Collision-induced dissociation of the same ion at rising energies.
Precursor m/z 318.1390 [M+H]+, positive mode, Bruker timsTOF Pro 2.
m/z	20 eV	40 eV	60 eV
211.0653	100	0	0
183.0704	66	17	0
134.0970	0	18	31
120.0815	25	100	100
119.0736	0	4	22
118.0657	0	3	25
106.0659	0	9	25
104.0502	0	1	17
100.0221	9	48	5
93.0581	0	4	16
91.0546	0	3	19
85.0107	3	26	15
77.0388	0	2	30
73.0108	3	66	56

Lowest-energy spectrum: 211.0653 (C8H11N4OS+) on top. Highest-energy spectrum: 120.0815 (C8H10N+) on top.
FRAGMENTS: 211.0653 C8H11N4OS+, 183.0704 C7H11N4S+, 134.0970 C9H12N+, 120.0815 C8H10N+, 119.0736 C8H9N+, 118.0657 C8H8N+, 106.0659 C7H8N+, 104.0502 C7H6N+
FORMULA: C15H19N5OS
SMILES: CC(SCc1nnnn1C1CC1)C(=O)N(C)c1ccccc1
